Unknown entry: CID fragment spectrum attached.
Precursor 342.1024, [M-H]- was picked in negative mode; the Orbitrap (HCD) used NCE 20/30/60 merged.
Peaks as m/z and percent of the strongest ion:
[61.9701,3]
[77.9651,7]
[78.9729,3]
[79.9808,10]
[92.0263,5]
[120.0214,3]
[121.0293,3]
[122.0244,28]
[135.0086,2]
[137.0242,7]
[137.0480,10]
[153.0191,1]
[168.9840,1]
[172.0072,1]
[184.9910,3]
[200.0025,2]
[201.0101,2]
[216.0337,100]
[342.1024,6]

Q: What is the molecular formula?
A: C15H21NO6S
Q: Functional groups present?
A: carboxylic acid, methoxy, sulfonamide, benzene ring
Q: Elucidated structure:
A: COc1ccc(OC)c(S(=O)(=O)NC2(CC(=O)O)CCCC2)c1
